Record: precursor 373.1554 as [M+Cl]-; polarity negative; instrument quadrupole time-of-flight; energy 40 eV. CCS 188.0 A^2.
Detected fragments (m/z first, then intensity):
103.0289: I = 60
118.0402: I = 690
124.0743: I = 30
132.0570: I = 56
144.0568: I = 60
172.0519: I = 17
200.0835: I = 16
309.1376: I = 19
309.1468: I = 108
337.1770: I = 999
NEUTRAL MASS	338.1855
FRAGMENTS	337.1770 C18H21N6O-, 309.1468 C16H17N6O-, 144.0568 C8H6N3-, 118.0402 C6H4N3-, 103.0289 C6H3N2-
NEUTRAL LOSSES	ClH (hydrogen chloride) to 337.1770
FORMULA	C18H22N6O
SMILES	n1(C)ccnc1C1C(CNc2ccnc(C#N)c2)CCC(=O)N1CC
